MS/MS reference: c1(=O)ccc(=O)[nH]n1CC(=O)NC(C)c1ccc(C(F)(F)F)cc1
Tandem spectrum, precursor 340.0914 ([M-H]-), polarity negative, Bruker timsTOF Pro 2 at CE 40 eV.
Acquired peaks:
69.0358 ... 3
96.0091 ... 10
97.0296 ... 6
98.0239 ... 3
110.0128 ... 70
111.0207 ... 100
145.0277 ... 88
